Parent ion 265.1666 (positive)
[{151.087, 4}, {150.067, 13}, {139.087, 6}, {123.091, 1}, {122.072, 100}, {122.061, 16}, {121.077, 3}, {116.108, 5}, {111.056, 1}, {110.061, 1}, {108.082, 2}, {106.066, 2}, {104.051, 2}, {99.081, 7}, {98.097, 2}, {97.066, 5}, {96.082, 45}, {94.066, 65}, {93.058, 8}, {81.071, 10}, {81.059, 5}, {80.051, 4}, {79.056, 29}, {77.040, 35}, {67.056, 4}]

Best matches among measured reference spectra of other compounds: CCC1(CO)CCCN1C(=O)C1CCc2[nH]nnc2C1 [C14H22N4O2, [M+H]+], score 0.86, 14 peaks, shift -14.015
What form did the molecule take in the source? [M+H]+
Elemental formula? C13H20N4O2
What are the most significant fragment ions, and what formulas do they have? 150.067 C7H8N3O+, 122.072 C6H8N3+, 122.061 C7H8NO+, 96.082 C6H10N+, 94.066 C6H8N+, 93.058 C6H7N+, 81.071 C6H9+, 79.056 C6H7+
Proposed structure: c12[nH]nnc1CC(C(=O)NCC1(C)CCOC1)CC2
MS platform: Bruker timsTOF Pro 2
Energy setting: 40 eV
CCS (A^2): 161.3
